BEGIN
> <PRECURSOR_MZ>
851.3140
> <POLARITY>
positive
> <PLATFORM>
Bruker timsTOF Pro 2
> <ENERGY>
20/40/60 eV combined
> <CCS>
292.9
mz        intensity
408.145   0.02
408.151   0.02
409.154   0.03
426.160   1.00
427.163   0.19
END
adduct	[2M+H]+
formula	C21H23N5O3S
rdbe	13
